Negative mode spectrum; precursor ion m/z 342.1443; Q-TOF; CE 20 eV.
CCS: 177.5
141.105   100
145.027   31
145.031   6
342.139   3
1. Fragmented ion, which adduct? [M-H]-
2. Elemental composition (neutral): C16H20F3N3O2
3. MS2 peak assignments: 145.027 C7H4F3-; 141.105 C7H13N2O-
4. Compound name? 4-acetyl-N-[2-(3,4,5-trifluorophenyl)ethyl]-1,4-diazepane-1-carboxamide
5. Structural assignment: CC(=O)N1CCCN(C(=O)NCCc2cc(F)c(F)c(F)c2)CC1
